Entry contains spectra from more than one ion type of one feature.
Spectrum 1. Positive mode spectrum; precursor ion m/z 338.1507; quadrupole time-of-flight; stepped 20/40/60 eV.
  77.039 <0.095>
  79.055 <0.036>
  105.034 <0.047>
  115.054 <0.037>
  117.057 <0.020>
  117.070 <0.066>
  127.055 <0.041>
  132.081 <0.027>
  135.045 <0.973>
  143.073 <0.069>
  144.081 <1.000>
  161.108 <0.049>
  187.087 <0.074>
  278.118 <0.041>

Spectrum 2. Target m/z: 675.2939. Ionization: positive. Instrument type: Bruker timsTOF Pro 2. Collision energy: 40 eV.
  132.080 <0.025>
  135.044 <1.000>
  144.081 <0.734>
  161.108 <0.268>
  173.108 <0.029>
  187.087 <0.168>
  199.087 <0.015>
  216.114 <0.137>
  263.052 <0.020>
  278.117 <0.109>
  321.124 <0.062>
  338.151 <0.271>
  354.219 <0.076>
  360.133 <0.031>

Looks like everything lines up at 337.1434 from 338.1507 as [M+H]+, 337.1433 from 675.2939 as [2M+H]+ neutral.
formula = C19H19N3O3
fragments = from the [M+H]+ precursor, 187.087 C11H11N2O+; 144.081 C10H10N+; 143.073 C10H9N+; 135.045 C8H7O2+; 77.039 C6H5+
name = 1-[(1,3-dioxaindan-5-yl)methyl]-3-[2-(1H-indol-3-yl)ethyl]urea
smiles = O=C(NCCc1c[nH]c2ccccc12)NCc1ccc2c(c1)OCO2
